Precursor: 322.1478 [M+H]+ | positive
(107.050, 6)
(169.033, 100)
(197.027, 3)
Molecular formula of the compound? C17H23NO3S. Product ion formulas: 169.033 C8H9O2S+; 107.050 C7H7O+. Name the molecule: N-cyclobutyl-N-(cyclopropylmethyl)-2-(2-methanesulfonylphenyl)acetamide. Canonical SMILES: CS(=O)(=O)c1ccccc1CC(=O)N(CC1CC1)C1CCC1. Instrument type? Bruker timsTOF Pro 2. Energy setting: 40 eV. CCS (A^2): 173.2.
